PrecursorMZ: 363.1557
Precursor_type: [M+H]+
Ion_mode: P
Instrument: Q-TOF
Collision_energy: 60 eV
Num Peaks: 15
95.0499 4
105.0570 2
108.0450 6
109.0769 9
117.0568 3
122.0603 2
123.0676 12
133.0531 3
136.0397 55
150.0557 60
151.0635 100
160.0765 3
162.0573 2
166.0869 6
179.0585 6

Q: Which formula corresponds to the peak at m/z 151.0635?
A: C8H9NO2+
Q: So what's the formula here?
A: C18H22N2O6
Q: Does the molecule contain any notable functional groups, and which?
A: carboxylic acid; amide; lactam; methoxy; benzene ring; pyrrolidine
Q: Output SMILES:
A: COc1ccc(N2CC(C(=O)N3CCCC3C(=O)O)CC2=O)c(OC)c1
